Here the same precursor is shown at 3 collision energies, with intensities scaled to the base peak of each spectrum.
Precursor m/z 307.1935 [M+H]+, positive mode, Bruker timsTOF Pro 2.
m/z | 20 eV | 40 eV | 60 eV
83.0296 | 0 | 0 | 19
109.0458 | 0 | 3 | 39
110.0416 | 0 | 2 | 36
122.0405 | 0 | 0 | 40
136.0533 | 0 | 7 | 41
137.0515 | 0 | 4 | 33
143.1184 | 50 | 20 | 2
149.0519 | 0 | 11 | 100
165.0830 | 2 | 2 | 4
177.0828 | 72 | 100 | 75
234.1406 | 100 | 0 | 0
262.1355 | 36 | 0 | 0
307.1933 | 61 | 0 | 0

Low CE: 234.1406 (C13H17FN3+) most intense. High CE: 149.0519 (C8H6FN2+) most intense.
Formula	C16H23FN4O
Smiles	CCNC(=O)CN(CC)Cc1nc2cc(F)ccc2n1CC
